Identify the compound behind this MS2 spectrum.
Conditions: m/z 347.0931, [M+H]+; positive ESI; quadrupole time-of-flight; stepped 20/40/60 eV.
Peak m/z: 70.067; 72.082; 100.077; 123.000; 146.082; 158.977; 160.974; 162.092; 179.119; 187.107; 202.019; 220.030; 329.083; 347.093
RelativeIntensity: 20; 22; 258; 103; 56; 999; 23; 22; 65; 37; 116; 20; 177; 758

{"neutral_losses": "H2O (water) to 329.083", "formula": "C15H20Cl2N2O3", "smiles": "CN1CCOC(C(=O)N(CCO)Cc2ccc(Cl)c(Cl)c2)C1"}
